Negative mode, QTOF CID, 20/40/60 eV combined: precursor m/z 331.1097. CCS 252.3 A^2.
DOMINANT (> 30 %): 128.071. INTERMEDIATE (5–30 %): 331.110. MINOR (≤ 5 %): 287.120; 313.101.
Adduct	[M-H]-
Neutral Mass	332.1172
Formula	C17H17FN2O4
Smiles	C1(C(=O)O)CCCCN1C(=O)Cc1coc(-c2ccc(F)cc2)n1
